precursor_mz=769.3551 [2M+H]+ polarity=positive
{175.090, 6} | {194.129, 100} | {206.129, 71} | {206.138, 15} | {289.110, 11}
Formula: C19H24N6OS
Smiles: C(Nc1ncnc2sc(CC)cc12)C1CC(=O)N(C)C1c1cnn(C)c1C
Instrument: Bruker timsTOF Pro 2
Collision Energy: 60 eV
Ccs: 277.8
